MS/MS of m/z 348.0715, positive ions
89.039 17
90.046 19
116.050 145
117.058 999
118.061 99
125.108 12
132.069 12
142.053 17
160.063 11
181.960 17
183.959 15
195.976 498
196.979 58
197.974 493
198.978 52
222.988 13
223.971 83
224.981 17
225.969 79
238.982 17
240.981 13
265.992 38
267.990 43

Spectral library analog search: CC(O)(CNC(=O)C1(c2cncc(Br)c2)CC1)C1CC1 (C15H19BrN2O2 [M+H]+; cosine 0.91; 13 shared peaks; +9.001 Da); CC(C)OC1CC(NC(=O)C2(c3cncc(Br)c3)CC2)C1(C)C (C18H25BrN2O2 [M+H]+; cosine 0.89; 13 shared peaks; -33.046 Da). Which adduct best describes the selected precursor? [M+H]+. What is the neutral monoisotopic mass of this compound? 347.0633. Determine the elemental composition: C16H18BrN3O. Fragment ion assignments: 265.992 C10H9BrN3O+, 195.976 C8H7BrN+, 117.058 C8H7N+, 116.050 C8H6N+. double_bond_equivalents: 9. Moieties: pyridine, aryl bromide. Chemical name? 3-bromo-5-[1-(3-cyclohexyl-1,2,4-oxadiazol-5-yl)cyclopropyl]pyridine. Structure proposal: Brc1cncc(C2(c3nc(C4CCCCC4)no3)CC2)c1. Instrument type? Bruker timsTOF Pro 2. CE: 40 eV. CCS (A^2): 184.1.
